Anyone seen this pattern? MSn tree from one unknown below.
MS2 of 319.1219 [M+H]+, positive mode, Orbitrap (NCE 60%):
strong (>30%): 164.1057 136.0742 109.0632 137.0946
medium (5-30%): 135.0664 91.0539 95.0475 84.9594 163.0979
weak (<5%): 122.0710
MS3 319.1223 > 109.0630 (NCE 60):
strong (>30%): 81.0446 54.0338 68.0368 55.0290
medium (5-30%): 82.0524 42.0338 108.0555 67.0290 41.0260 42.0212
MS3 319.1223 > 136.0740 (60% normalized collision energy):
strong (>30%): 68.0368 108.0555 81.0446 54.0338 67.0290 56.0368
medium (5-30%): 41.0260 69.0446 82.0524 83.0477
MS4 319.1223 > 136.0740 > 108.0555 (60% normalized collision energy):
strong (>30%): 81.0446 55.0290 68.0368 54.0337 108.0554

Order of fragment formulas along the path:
C15H19N4O2S+ -(C10H12NO2S)-> C5H7N3+
C15H19N4O2S+ -(C9H11O2S)-> C6H8N4+ -(CH2N)-> C5H6N3+
Formula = C15H18N4O2S
Smiles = O=S(=O)(Cc1ccccc1)Nc1cnc(N2CCCC2)nc1
